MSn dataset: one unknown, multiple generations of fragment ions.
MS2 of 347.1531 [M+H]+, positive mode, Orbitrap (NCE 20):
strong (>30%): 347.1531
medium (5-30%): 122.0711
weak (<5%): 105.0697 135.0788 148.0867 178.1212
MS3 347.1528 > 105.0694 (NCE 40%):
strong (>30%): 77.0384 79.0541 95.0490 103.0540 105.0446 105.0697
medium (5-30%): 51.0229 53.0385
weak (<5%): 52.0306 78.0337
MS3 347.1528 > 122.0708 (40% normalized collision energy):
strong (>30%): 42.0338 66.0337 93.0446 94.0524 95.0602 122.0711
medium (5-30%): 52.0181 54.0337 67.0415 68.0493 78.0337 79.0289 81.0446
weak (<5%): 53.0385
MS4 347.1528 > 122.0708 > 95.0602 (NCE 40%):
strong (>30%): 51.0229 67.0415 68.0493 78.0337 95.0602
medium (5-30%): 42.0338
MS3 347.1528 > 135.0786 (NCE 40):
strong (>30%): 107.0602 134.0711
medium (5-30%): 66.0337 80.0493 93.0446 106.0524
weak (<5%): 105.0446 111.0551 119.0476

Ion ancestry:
C17H23N4O2S+ -(C9H14N4O2S)-> C8H9+
C17H23N4O2S+ -(C11H15NO2S)-> C6H8N3+ -(CHN)-> C5H7N2+
C17H23N4O2S+ -(C10H14NO2S)-> C7H9N3+
Composition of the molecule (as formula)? C17H22N4O2S
Deduced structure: Cc1ccc(N2CC(N(C)S(=O)(=O)CCc3ccccc3)C2)nn1
Structure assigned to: N-methyl-N-[1-(6-methylpyridazin-3-yl)azetidin-3-yl]-2-phenylethane-1-sulfonamide
